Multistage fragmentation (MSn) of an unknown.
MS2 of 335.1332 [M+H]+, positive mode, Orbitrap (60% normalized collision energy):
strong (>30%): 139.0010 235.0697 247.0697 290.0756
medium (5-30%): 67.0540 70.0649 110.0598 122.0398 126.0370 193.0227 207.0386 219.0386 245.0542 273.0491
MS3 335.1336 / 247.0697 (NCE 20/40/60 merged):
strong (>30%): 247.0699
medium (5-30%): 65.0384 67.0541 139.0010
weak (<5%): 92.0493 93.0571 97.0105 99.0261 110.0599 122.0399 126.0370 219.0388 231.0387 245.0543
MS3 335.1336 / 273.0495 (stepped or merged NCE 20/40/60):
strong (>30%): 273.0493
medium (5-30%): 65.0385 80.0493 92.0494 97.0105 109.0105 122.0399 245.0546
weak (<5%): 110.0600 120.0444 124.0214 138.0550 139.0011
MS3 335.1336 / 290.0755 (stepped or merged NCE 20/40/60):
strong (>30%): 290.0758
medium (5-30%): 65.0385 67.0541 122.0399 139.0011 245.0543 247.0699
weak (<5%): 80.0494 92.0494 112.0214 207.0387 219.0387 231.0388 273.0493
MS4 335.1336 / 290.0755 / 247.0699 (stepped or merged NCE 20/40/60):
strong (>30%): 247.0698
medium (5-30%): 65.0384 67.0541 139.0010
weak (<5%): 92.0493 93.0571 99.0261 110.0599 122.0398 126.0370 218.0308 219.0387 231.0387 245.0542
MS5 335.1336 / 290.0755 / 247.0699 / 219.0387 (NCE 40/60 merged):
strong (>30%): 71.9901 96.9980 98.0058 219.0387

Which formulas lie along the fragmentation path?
C16H20FN4OS+, minus C3H8N2O gives C13H12FN2S+
C16H20FN4OS+, minus C2H10N2 gives C14H10FN2OS+
C16H20FN4OS+, minus C2H7N gives C14H13FN3OS+, minus CHNO gives C13H12FN2S+, minus C2H4 gives C11H8FN2S+
1. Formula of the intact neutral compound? C16H19FN4OS
2. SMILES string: CCNC(=O)N1CCCC(c2nnc(-c3ccccc3F)s2)C1
